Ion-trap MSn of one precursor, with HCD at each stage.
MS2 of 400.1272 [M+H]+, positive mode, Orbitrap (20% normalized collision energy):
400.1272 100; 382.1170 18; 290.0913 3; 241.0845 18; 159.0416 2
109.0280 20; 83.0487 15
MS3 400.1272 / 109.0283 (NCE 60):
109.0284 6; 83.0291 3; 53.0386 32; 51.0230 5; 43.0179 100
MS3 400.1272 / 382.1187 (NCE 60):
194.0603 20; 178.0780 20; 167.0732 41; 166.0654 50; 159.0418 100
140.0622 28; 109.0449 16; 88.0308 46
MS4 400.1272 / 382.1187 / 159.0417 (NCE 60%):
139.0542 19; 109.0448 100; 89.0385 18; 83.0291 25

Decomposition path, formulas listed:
C21H17F3N3O2+, minus C15H12F3N3 gives C6H5O2+
C21H17F3N3O2+, minus H2O gives C21H15F3N3O+, minus C13H9N3O gives C8H6F3+
Predicted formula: C21H16F3N3O2. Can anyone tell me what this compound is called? NP-G2-044. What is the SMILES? Cc1occc1C(=O)Nc1nn(Cc2ccc(C(F)(F)F)cc2)c2ccccc12.
